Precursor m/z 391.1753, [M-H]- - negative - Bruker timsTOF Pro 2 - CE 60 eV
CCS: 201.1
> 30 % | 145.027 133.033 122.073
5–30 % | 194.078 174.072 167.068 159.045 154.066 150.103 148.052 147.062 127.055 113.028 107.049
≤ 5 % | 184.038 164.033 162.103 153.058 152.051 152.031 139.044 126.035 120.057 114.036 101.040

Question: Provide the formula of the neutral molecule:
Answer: C20H23F3N4O
Question: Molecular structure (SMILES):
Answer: Cn1nc(C2CCC2)cc1NC(=O)N(Cc1ccc(C(F)(F)F)cc1)C1CC1
Question: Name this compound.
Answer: 3-(3-cyclobutyl-1-methyl-1H-pyrazol-5-yl)-1-cyclopropyl-1-{[4-(trifluoromethyl)phenyl]methyl}urea
